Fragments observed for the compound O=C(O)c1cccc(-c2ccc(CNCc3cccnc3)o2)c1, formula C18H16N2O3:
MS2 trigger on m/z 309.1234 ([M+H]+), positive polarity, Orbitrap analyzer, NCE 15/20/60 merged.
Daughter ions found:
94.065: 53 (C6H8N+) | 128.062: 20 (C10H8+) | 129.070: 11 (C10H9+) | 145.065: 6 (C10H9O+) | 201.055: 100 (C12H9O3+) | 216.066: 41 (C12H10NO3+) | 291.113: 15 (C18H15N2O2+) | 309.123: 54 (C18H17N2O3+)
